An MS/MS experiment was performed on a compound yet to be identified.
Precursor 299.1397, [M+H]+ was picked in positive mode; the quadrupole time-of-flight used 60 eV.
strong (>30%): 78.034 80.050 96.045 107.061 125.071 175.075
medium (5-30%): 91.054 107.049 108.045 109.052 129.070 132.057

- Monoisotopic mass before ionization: 298.1317
- Calculated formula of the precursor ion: C17H19N2O3+
- Determine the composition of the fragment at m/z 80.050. C5H6N+
- Diagnostic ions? 91.054 = benzyl/tropylium
- Top-ranked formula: C17H18N2O3
- What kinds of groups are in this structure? amide, phenol, benzene ring, pyridine
- Output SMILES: O=C(NCc1ccc(O)nc1)c1ccc2c(c1O)CCCC2
